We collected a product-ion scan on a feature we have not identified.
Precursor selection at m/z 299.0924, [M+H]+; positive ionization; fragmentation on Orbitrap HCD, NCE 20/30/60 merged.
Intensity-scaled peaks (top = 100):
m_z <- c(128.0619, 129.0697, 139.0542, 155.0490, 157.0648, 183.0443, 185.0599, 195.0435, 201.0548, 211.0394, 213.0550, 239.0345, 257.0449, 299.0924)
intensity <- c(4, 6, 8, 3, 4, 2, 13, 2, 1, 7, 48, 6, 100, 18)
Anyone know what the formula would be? C17H14O5. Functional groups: carboxylic acid; benzene ring. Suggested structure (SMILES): CC(C)Oc1ccc2c(=O)c3cc(C(=O)O)ccc3oc2c1.
